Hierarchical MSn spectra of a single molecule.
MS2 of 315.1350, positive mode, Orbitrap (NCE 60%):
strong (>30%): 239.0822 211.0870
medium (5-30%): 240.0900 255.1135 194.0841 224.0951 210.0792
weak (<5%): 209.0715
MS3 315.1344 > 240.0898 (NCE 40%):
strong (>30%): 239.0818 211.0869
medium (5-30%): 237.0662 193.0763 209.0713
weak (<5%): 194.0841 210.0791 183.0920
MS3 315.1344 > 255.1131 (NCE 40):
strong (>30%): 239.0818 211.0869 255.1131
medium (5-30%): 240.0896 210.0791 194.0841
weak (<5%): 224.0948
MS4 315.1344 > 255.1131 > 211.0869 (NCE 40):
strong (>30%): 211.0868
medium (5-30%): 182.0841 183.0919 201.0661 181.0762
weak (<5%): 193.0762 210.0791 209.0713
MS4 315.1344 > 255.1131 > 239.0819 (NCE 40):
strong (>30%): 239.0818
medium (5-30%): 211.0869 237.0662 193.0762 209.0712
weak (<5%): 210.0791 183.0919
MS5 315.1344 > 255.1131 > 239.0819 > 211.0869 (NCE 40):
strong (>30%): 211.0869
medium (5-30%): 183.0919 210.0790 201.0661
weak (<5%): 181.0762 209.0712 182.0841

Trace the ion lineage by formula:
C17H19N2O4+ -(C3H7O2)-> C14H12N2O2+
C17H19N2O4+ -(C2H4O2)-> C15H15N2O2+ -(C2H4O)-> C13H11N2O+
C17H19N2O4+ -(C2H4O2)-> C15H15N2O2+ -(CH4)-> C14H11N2O2+ -(CO)-> C13H11N2O+
Adduct: [M+H]+
Formula: C17H18N2O4
Smiles: c12cnc(C(=O)OC)c(CC)c1c1cc(OC)c(OC)cc1[nH]2
Name: DMCM
